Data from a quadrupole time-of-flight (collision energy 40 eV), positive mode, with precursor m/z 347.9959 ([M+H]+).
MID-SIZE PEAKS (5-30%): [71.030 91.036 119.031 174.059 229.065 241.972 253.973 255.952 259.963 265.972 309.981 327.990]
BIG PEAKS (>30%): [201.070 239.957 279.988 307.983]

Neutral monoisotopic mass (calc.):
346.9881
Fragment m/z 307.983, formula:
C12H8BrFN3O+
Molecular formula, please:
C12H9BrF3N3O
rdbe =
8
Functional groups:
amide, benzene ring, imidazole, aryl fluoride, aryl bromide
Annotation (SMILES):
O=C(Nc1nc2cc(Br)c(F)cc2[nH]1)C1(C(F)F)CC1
